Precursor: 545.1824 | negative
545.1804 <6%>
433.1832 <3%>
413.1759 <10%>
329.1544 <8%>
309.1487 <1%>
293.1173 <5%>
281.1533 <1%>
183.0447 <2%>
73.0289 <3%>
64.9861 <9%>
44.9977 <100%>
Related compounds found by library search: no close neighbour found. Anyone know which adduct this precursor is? [M+HCOO]-. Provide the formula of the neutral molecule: C25H31F3O5S. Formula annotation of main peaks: 73.0289 C3H5O2-, 64.9861 CH2FS-, 44.9977 CHO2-. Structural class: Steroids and steroid derivatives / Steroid esters. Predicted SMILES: CCC(=O)OC1(C(=O)SCF)C(C)CC2C3CC(F)C4=CC(=O)C=CC4(C)C3(F)C(O)CC21C. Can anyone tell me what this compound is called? Fluticasone propionate. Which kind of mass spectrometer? Orbitrap ID-X, MSn scans merged into one pseudo-MS2. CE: NCE 15/20/30/40/60 merged.
